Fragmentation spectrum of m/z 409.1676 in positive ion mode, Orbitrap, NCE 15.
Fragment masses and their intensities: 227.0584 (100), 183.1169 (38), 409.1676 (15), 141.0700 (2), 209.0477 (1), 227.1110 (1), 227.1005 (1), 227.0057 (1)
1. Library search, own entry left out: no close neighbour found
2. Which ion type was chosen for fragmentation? [M+H]+
3. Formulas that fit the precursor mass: C24H25ClN2O2 (-0.3 ppm), C20H23F3N4S (+1.9 ppm), C10H30ClN8O3PS (+3.8 ppm); 76 CHNOPSFCl formulas within 5 ppm
4. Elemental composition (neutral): C24H25ClN2O2
5. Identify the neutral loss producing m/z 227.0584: C14H14
6. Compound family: Benzenoids > Naphthalenes
7. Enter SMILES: c1(OCC(O)CNC(C)(C)Cc2ccc3ccccc3c2)cccc(Cl)c1C#N
